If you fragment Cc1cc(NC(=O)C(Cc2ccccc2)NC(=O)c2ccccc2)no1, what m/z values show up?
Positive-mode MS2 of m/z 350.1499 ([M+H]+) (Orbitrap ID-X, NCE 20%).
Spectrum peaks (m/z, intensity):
# m/z	intensità	assegnazione
99.0549	92	C4H7N2O+
105.0332	342	C7H5O+
224.1065	1000	C15H14NO+
252.1015	116	C16H14NO2+
